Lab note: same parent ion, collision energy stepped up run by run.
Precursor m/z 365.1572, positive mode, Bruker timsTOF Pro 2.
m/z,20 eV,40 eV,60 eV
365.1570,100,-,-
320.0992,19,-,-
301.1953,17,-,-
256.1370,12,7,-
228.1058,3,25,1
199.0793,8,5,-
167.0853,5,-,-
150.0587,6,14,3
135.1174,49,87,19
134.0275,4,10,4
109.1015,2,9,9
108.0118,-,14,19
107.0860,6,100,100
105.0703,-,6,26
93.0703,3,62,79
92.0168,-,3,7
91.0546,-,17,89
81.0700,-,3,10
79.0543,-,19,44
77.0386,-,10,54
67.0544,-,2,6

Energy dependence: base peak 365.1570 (C15H29N2O4S2+) at low CE -> 107.0860 (C8H11+) at high CE.
{"adduct": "[M+H]+", "formula": "C15H28N2O4S2", "smiles": "CN(C)S(=O)(=O)CCCN1C2CC3CCC2(CS1(=O)=O)C3(C)C"}
